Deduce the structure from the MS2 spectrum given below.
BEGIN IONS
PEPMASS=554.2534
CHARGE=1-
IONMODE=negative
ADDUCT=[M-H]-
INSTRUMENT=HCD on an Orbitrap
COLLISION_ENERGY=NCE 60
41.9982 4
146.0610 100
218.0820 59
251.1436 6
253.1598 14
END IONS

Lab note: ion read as [M-H]-, so M = 554.2534 + 1.0073 = 555.2607 Da.
5 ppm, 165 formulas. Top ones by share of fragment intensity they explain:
C29H37F4NO5 -0.2 ppm, 100%
C27H34FN7O5 +0.2 ppm, 100%
C32H36F3NO4 +1.9 ppm, 100%
Candidates C32H36F3NO4 and C29H37F4NO5 share identical fragment coverage; final call C32H36F3NO4 (+1.9 ppm, RDBE 14).
Annotated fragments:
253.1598 C18H21O-, loss of C14H14F3NO3
251.1436 C18H19O-, loss of C14H16F3NO3
218.0820 C12H12NO3-, loss of C20H23F3O
146.0610 C9H8NO-, loss of C23H27F3O3
41.9982 CNO-, loss of C31H35F3O3; cyanate
Substructure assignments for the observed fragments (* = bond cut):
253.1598 *Oc1cc(C)c(-c2ccc(C(C)(C)C)cc2)c(C)c1
251.1436 *Oc1cc(C)c(-c2ccc(C(C)(C)C)cc2)c(C)c1
218.0820 *CC(*)c1ccc(C(=O)NCCC(=O)O)cc1
146.0610 *CCNC(=O)c1ccc(*)cc1
Assigned: Adomeglivant / C32H36F3NO4 / Cc1cc(OC(CCC(F)(F)F)c2ccc(C(=O)NCCC(=O)O)cc2)cc(C)c1-c1ccc(C(C)(C)C)cc1
